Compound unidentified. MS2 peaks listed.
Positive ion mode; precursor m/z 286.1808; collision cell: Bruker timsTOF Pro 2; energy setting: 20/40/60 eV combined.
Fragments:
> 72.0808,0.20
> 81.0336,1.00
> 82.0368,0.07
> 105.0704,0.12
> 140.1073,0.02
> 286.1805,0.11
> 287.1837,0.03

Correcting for [M+H]+, the parent compound comes out at 286.1808 - 1.0073 = 285.1735 Da.
Of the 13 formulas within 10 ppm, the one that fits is C18H23NO2 (+2.3 ppm, RDBE 8).
Interpretation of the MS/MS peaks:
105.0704 C8H9+, loss of C10H15NO2
81.0336 C5H5O+, loss of C13H19NO
72.0808 C4H10N+, loss of C14H14O2
Substructure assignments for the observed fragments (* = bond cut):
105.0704 *C(C)c1ccccc1
81.0336 *Cc1ccco1
72.0808 *CN(*)C(C)C
ID: CC(CC(=O)N(Cc1ccco1)C(C)C)c1ccccc1  FORMULA: C18H23NO2
